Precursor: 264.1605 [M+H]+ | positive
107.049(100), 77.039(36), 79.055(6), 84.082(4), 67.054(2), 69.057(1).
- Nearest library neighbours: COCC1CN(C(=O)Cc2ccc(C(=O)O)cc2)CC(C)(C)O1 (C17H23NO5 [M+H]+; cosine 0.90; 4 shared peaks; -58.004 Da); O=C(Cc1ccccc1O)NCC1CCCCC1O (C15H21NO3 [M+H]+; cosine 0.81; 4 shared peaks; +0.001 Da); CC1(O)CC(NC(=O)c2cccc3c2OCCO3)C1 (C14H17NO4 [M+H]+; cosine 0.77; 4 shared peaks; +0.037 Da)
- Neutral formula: C15H21NO3
- Determine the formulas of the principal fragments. 107.049 C7H7O+, 84.082 C5H10N+, 79.055 C6H7+, 77.039 C6H5+
- Motif-indicating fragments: 107.049 = hydroxybenzyl, 77.039 = phenyl
- Predicted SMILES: CCOc1ccc(CC(=O)NCC2(O)CCC2)cc1
- Name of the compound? 2-(4-ethoxyphenyl)-N-[(1-hydroxycyclobutyl)methyl]acetamide
- Which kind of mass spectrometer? Bruker timsTOF Pro 2
- CE: 60 eV
- CCS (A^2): 167.0
